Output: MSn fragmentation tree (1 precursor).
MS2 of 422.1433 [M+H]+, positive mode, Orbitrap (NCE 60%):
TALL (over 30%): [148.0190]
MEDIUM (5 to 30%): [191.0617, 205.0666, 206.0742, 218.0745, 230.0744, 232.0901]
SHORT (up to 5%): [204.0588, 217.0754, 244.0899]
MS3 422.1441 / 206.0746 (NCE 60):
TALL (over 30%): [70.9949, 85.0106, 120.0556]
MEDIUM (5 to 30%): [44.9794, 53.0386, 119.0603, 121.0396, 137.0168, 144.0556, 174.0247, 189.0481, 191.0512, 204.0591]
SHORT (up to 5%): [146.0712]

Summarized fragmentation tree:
C22H21FN5OS+, minus C12H9FN2O gives C10H12N3S+
- Molecular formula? C22H20FN5OS
- What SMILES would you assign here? CCc1csc(-c2ccc(N3CCN(C(=O)c4ccc(C#N)cc4F)CC3)nc2)n1
- Identified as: 4-({4-[5-(4-ETHYL-1,3-THIAZOL-2-YL)-2-PYRIDYL]PIPERAZINO}CARBONYL)-3-FLUOROBENZONITRILE
